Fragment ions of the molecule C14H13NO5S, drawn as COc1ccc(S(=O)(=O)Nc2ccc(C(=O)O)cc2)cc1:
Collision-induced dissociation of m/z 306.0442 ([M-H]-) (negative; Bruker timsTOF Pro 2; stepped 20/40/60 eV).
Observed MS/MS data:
(90.0358 20)
(92.0278 62)
(108.0226 86)
(143.0504 89)
(156.9966 63)
(182.0606 67)
(183.0687 256)
(227.0580 26)
(247.0310 409)
(262.0545 81)
(291.0205 70)
(306.0446 999)
